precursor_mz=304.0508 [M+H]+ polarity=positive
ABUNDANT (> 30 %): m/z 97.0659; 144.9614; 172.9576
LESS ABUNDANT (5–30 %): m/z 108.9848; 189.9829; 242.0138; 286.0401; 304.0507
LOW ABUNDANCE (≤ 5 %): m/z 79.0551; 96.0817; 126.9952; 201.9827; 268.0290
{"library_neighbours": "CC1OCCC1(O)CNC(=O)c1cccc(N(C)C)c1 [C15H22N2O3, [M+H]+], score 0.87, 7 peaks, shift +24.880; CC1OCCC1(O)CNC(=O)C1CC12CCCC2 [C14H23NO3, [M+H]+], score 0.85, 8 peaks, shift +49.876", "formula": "C13H15Cl2NO3", "smiles": "CC1OCCC1(O)CNC(=O)c1cc(Cl)ccc1Cl", "instrument": "Bruker timsTOF Pro 2", "collision_energy": "stepped 20/40/60 eV", "ccs": "164.5"}
